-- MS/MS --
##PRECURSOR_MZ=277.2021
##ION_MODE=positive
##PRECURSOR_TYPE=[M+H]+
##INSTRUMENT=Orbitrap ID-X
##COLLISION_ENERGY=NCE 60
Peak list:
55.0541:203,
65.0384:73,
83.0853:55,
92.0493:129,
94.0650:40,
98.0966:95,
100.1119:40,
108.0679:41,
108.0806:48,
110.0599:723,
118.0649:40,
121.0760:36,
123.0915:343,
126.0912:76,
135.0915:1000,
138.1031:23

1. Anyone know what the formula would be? C15H24N4O
2. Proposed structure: CN(C)c1ncccc1CNC(=O)N1CCCCCC1
